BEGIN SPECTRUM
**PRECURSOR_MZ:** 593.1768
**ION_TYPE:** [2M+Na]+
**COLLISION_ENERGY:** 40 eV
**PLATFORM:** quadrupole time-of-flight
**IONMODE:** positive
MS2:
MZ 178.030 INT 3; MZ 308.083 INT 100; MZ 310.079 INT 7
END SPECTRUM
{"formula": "C15H15N3OS", "fragments": "308.083 C15H15N3NaOS+", "groups": "lactam, thioether, benzene ring", "smiles": "O=C1C(Sc2nncc3ccccc23)CCN1C1CC1", "name": "1-cyclopropyl-3-(phthalazin-1-ylsulfanyl)pyrrolidin-2-one"}
